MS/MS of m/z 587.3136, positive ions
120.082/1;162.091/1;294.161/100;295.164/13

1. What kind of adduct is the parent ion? [2M+H]+
2. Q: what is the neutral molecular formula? C18H19N3O
3. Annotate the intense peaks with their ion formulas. 294.161 C18H20N3O+
4. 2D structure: CC(=O)Nc1ccc(CCNCc2cccc(C#N)c2)cc1
5. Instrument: Bruker timsTOF Pro 2
6. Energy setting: 20 eV
7. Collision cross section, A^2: 231.9
